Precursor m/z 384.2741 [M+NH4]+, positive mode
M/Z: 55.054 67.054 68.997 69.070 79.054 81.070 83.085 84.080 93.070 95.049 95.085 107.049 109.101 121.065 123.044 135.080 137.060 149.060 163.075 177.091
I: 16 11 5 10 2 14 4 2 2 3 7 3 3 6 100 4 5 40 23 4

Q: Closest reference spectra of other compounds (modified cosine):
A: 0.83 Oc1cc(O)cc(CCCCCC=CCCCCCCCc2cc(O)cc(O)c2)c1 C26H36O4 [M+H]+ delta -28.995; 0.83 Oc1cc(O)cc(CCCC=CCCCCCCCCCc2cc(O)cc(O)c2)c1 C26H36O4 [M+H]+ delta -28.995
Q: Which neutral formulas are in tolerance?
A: C19H36F2O2S (-0.4 ppm), C15H27FN10 (-0.4 ppm), C21H34O5 (-1.0 ppm), C22H38S2 (-3.3 ppm), C22H30N4O (-4.6 ppm); 13 CHNOPSFCl formulas within 5 ppm
Q: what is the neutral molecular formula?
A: C21H34O5
Q: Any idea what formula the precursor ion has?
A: C21H38NO5+
Q: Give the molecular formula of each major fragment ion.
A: 163.075 C10H11O2+, 149.060 C9H9O2+, 123.044 C7H7O2+
Q: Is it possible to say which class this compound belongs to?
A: Fatty Acyls / Fatty alcohols
Q: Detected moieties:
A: ester; phenol; alcohol; benzene ring; long alkyl chain
Q: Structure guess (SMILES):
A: C(CCCCCCCC(C)O)CC(Cc1cc(O)cc(O)c1)OC(C)=O
Q: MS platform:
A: Orbitrap ID-X
Q: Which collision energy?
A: NCE 60
